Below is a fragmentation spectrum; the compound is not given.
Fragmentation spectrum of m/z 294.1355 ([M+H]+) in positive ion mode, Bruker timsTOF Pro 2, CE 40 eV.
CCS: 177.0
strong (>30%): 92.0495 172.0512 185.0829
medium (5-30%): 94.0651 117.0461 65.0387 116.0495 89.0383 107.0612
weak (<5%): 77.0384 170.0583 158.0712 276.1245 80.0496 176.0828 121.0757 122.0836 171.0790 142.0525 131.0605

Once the [M+H]+ adduct is accounted for, M = 294.1355 - 1.0073 = 293.1282 Da.
Within 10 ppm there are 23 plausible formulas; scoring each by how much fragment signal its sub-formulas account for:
C16H15N5O +1.9 ppm, 100%
C13H16FN5O2 -2.0 ppm, 100%
C14H20N3O2P -3.7 ppm, 99%
Fragment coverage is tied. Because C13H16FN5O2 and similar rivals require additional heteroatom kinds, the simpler C16H15N5O is chosen (+1.9 ppm; RDBE 12).
Explaining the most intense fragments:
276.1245 C16H14N5+, loss of water (H2O)
185.0829 C10H9N4+, loss of C6H7NO
172.0512 C9H6N3O+, loss of C7H10N2
117.0461 C7H5N2+, loss of C9H11N3O
107.0612 C6H7N2+, loss of C10H9N3O
94.0651 C6H8N+, loss of C10H8N4O
92.0495 C6H6N+, loss of C10H10N4O
77.0384 C6H5+, loss of C10H11N5O; phenyl
Output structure CN(Cc1cccnc1)C(=O)c1cnn(-c2ccccc2)n1, formula C16H15N5O.
